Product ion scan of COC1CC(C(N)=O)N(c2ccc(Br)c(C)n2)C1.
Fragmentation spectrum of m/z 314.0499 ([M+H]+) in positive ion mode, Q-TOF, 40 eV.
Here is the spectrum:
peak(131.074, 2) | peak(158.084, 9) | peak(209.992, 3) | peak(237.003, 100) | peak(269.029, 18)
Ion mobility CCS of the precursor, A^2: 158.0
